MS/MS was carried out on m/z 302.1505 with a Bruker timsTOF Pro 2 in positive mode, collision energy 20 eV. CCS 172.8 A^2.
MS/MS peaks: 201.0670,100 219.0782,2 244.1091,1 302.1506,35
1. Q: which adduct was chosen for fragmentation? [M+H]+
2. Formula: C16H19N3O3
3. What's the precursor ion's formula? C16H20N3O3+
4. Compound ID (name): (3S)-4-[1-(4-methoxyphenyl)-1H-pyrazole-3-carbonyl]-3-methylmorpholine
5. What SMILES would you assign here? COc1ccc(-n2ccc(C(=O)N3CCOCC3C)n2)cc1
